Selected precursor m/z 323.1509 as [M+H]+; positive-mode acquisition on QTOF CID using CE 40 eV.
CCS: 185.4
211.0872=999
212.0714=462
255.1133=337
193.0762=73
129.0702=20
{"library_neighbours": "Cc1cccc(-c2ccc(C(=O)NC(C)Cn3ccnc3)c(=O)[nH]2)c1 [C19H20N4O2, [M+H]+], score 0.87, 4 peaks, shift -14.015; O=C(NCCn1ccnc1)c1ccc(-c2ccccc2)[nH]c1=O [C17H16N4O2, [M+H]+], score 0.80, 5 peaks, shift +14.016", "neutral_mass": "322.1430", "candidate_formulas": "C15H27FO2S2 (-0.1 ppm), C15H19FN4O3 (-1.5 ppm), C18H18N4O2 (+2.0 ppm), C15H24F2O3S (+6.8 ppm); 39 CHNOPSFCl formulas within 10 ppm", "formula": "C18H18N4O2", "smiles": "Cc1cccc(-c2ccc(C(=O)NCCn3ccnc3)c(=O)[nH]2)c1"}
